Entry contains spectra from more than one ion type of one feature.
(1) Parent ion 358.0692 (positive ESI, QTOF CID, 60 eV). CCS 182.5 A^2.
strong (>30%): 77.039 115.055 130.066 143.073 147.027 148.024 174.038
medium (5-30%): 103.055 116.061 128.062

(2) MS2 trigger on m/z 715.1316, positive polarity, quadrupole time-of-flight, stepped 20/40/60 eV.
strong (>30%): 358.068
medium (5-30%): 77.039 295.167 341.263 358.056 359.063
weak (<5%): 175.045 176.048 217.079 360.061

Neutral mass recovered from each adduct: 357.0619 from 358.0692 as [M+H]+; 357.0622 from 715.1316 as [2M+H]+.
Elemental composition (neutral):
C17H15N3O2S2
Label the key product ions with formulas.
from the [2M+H]+ precursor, 358.068 C17H16N3O2S2+; 77.039 C6H5+
Top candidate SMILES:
O=S(=O)(Nc1nnc(C2(c3ccccc3)CC2)s1)c1ccccc1
